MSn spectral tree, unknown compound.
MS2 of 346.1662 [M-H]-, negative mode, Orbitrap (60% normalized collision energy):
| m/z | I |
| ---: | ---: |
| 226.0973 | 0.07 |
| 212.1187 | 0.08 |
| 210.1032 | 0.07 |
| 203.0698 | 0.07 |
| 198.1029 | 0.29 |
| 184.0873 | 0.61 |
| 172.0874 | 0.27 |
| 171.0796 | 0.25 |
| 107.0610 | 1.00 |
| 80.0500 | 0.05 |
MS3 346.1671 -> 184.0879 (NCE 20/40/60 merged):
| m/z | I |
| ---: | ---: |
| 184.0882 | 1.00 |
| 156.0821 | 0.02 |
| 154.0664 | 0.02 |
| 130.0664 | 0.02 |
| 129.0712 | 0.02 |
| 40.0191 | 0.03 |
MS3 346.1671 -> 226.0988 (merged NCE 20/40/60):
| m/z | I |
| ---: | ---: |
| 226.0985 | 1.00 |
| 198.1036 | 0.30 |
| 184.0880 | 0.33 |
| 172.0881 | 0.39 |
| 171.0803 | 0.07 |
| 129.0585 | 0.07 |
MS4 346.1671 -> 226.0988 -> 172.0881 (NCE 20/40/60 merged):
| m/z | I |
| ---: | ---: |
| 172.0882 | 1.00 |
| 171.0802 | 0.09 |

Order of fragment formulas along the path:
C20H20N5O- -(C9H10N2O)-> C11H10N3-
C20H20N5O- -(C7H8N2)-> C13H12N3O- -(C3H2O)-> C10H10N3-
1. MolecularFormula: C20H21N5O
2. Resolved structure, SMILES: Cc1cccc(-c2nnc3n2CC(C(=O)Nc2cc(C)ccn2)CC3)c1
